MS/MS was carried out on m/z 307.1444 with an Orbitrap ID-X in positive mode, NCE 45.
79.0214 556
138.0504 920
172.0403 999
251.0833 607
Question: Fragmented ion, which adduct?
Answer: [M+H-H2O]+
Question: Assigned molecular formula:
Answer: C19H20N2O3
Question: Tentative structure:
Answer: CCCCN1C(=O)C(O)(CC(=O)c2cccnc2)c2ccccc21
